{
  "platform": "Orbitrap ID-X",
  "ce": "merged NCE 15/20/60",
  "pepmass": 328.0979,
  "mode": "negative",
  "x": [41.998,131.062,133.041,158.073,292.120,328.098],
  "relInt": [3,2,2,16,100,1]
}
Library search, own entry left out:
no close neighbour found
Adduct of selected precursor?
[M+Cl]-
Anyone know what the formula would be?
C16H15N5O
Losses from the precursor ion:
ClH (hydrogen chloride) to 292.120
Q: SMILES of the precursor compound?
Cc1cc(NC(=O)c2cncc(-c3cnn(C)c3)c2)ccn1
